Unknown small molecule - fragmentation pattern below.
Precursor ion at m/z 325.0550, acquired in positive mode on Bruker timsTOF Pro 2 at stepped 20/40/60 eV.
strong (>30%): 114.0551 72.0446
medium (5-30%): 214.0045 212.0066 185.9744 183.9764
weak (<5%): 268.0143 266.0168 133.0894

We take [M+H]+, so the intact neutral weighs 325.0550 - 1.0073 = 324.0477 Da.
The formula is C14H17BrN2O2 (+1.2 ppm, RDBE 7).
What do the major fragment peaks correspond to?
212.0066 C9H11BrN+, loss of C5H7NO2
183.9764 C7H7BrN+, loss of C7H11NO2
133.0894 C9H11N+, loss of C5H7BrNO2
114.0551 C5H8NO2+, loss of C9H10BrN
72.0446 C3H6NO+, loss of C11H12BrNO
Structure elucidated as CC(=O)NCCC(=O)N1CCCc2cc(Br)ccc21; its formula is C14H17BrN2O2.
